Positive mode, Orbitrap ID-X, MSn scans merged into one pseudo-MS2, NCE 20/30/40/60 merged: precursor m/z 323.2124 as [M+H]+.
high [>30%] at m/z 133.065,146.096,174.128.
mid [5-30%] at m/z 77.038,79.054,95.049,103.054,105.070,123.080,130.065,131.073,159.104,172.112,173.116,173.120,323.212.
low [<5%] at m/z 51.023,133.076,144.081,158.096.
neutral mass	322.2045
formula	C21H26N2O
precursor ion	C21H27N2O+
fragments	174.128 C12H16N+; 146.096 C10H12N+; 133.065 C9H9O+; 131.073 C9H9N+; 105.070 C8H9+
smiles	Cc1ccc(C(=O)NCCc2ccc3c(c2)CCCN3C)cc1C
